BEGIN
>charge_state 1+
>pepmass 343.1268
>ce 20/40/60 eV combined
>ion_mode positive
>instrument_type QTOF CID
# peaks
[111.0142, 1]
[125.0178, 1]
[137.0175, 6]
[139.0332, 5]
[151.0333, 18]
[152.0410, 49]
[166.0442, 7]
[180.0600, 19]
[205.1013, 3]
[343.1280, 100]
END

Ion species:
[M+H]+
So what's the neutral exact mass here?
342.1184
Annotated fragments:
180.0600 C8H10N3S+, 152.0410 C7H8N2S+, 151.0333 C7H7N2S+
Formula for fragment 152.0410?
C7H8N2S+
Loss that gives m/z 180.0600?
C6H13NO2S
Chemical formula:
C14H22N4O2S2
What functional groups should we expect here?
sulfonamide; piperidine; imidazole; thiazole
SMILES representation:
Cc1nc2sccn2c1CN(C)S(=O)(=O)N1CCCC(C)C1
